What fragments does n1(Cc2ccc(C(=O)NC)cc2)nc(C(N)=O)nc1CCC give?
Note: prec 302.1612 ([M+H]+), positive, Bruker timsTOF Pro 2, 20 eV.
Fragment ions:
120.082|0.14 C8H10N+
148.076|1.00 C9H10NO+
271.119|0.06 C14H15N4O2+
285.135|0.04 C15H17N4O2+
302.161|0.20 C15H20N5O2+
